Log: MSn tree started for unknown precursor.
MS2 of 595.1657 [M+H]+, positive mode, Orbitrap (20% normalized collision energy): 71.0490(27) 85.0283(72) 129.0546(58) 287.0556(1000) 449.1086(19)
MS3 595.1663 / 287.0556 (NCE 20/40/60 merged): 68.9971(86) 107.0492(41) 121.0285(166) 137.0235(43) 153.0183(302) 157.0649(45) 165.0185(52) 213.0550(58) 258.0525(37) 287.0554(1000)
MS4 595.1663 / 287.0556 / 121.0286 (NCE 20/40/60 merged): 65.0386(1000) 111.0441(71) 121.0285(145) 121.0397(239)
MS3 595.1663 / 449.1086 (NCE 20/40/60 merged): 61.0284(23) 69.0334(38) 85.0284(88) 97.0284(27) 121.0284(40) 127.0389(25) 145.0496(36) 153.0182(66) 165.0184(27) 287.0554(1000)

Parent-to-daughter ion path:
C27H31O15+, minus C12H20O9 gives C15H11O6+, minus C8H6O4 gives C7H5O2+
C27H31O15+, minus C6H10O4 gives C21H21O11+
Identify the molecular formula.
C27H30O15
Ontology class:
Flavonoid glycosides
Which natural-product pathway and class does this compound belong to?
Shikimates and Phenylpropanoids > Flavonoids > Flavonols
SMILES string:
CC1OC(OC2C(O)C(CO)OC(Oc3c(-c4ccc(O)cc4)oc4cc(O)cc(O)c4c3=O)C2O)C(O)C(O)C1O
What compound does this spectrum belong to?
3''-O-L-Rhamnopyranosylastragalin
Biological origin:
Peltophorum pterocarpum, Justicia laevilinguis, Justicia comata and 1 more
